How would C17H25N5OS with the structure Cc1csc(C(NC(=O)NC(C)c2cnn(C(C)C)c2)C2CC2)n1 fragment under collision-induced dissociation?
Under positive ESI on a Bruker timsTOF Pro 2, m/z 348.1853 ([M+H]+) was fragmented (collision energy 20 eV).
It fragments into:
Ion m/z:
212.085; 195.059; 169.080; 152.053; 137.108; 95.061
rel_int:
11; 5; 8; 39; 100; 7
CCS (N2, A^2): 183.7
